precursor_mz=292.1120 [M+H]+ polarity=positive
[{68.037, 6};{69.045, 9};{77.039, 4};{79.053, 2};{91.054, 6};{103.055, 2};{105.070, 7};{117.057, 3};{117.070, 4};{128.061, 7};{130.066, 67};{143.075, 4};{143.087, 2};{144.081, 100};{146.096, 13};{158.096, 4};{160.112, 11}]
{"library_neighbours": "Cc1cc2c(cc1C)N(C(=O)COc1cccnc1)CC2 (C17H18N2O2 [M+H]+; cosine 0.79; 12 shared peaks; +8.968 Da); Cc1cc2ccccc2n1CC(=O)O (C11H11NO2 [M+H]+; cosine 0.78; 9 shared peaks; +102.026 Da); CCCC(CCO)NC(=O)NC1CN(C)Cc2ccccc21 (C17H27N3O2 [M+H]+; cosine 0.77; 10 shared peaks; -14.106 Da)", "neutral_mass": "291.1041", "formula": "C14H17N3O2S", "smiles": "Cc1cc(C)c2c(c1)N(S(=O)(=O)c1cn[nH]c1)CCC2", "instrument": "Bruker timsTOF Pro 2", "collision_energy": "60 eV", "ccs": "170.8"}
